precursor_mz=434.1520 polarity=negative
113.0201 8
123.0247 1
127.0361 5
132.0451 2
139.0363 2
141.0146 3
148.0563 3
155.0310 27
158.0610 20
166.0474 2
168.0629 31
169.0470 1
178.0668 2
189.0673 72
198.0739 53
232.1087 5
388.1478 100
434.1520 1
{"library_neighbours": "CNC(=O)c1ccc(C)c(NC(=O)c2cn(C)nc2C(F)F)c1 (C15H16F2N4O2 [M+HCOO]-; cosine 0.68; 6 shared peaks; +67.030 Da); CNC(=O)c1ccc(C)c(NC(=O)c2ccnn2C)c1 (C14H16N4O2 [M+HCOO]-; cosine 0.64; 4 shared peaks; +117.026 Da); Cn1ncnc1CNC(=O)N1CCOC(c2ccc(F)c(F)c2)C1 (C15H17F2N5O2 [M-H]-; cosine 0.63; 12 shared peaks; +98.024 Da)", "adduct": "[M+HCOO]-", "formula": "C20H21F2N3O3", "fragments": "388.1478 C20H20F2N3O3-, 198.0739 C10H10F2NO-, 189.0673 C10H9N2O2-, 168.0629 C9H8F2N-, 155.0310 C8H5F2O-", "rdbe": "11", "smiles": "CNC(=O)c1ccc(CNC(=O)N2CCOC(c3ccc(F)c(F)c3)C2)cc1", "instrument": "Bruker timsTOF Pro 2", "collision_energy": "stepped 20/40/60 eV", "ccs": "201.0"}
